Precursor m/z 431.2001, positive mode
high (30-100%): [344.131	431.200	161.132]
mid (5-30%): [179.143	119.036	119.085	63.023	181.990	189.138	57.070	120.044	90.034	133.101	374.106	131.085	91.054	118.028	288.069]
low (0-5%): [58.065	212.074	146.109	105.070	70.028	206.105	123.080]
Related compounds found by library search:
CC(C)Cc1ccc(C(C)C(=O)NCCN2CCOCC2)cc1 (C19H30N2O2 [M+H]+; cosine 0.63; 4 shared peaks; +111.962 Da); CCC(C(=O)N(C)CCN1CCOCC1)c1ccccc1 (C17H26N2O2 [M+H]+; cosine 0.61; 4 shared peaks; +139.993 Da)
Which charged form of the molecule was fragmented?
[M+H]+
Candidate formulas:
C14H32FN6O4PS (+0.2 ppm), C23H30N2O4S (+0.5 ppm), C23H36ClFS2 (-0.6 ppm); 76 CHNOPSFCl formulas within 5 ppm
Formula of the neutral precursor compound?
C23H30N2O4S
Diagnostic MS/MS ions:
57.070 = butyl cation
Predicted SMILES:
Cc1cc(C(C)(C)C)cc(S(=O)(=O)Nc2ccc(C(=O)N3CCOCC3)cc2)c1C
Which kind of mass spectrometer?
Orbitrap ID-X, MSn scans merged into one pseudo-MS2
Which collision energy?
merged NCE 20/40/45/60
